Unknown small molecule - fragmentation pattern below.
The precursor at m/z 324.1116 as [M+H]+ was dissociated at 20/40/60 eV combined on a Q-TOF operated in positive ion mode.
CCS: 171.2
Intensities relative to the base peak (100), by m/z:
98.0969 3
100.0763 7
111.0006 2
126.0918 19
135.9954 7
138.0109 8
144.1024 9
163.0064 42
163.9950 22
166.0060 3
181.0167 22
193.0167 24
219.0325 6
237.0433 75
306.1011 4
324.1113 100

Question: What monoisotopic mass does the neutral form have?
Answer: 323.1037
Question: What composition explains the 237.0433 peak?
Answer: C11H10ClN2O2+
Question: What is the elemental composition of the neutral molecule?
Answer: C15H18ClN3O3
Question: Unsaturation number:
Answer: 8
Question: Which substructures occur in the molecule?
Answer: alcohol, tertiary amine, benzene ring, morpholine, pyrimidine, aryl chloride
Question: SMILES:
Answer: O=c1c2cc(Cl)ccc2ncn1CC(O)CN1CCOCC1
